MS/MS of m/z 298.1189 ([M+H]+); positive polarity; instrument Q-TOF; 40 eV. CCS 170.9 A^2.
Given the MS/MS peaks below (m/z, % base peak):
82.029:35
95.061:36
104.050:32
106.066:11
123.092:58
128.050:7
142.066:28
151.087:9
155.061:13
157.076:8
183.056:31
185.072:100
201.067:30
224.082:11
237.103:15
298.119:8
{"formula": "C16H15N3O3", "smiles": "O=C(O)C1CCCN1C(=O)c1cnc(-c2ccccc2)nc1"}
